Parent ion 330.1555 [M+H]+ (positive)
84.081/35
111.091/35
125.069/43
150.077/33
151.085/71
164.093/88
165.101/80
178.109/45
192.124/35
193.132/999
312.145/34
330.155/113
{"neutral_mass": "329.1488", "formula": "C16H19N5O3", "fragments": "193.132 C9H15N5+, 192.124 C9H14N5+, 178.109 C8H12N5+, 165.101 C7H11N5+, 164.093 C7H10N5+, 151.085 C6H9N5+, 125.069 C4H7N5+, 84.081 C5H10N+", "smiles": "Nc1nc(COc2ccc3c(c2)OCO3)nc(N2CCCCC2)n1", "instrument": "Orbitrap ID-X", "collision_energy": "NCE 45"}
